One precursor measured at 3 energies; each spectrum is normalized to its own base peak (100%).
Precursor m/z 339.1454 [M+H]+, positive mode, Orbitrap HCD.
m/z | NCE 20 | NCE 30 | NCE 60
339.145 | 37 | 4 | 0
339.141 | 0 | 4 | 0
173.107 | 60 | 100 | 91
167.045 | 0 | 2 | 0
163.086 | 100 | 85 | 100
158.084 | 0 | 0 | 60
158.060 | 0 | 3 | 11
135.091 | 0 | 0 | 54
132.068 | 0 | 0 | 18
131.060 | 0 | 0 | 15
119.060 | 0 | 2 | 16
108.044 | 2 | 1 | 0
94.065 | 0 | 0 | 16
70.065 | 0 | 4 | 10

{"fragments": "173.107 C11H13N2+, 163.086 C9H11N2O+, 158.084 C10H10N2+, 158.060 C10H8NO+, 132.068 C8H8N2+, 131.060 C8H7N2+, 119.060 C7H7N2+, 70.065 C4H8N+", "formula": "C18H18N4O3", "smiles": "CC(C)C(NC(=O)c1ccc(C(=O)O)cn1)c1nc2ccccc2[nH]1"}
